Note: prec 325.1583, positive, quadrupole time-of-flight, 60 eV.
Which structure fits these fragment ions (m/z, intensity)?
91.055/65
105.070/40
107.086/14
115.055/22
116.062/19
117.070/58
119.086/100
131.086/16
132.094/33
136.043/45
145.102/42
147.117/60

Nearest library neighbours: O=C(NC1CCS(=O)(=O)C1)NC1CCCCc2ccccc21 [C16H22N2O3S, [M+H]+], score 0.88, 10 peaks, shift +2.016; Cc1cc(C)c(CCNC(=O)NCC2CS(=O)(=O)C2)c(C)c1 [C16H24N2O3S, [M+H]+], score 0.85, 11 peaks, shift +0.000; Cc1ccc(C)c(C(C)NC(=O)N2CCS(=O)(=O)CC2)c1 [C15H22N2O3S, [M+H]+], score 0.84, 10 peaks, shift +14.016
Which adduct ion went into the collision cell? [M+H]+
Which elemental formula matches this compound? C16H24N2O3S
Proposed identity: 1,1-dioxo-N-[2-(2,4,6-trimethylphenyl)ethyl]-1lambda6-thiomorpholine-4-carboxamide
Compound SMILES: Cc1cc(C)c(CCNC(=O)N2CCS(=O)(=O)CC2)c(C)c1
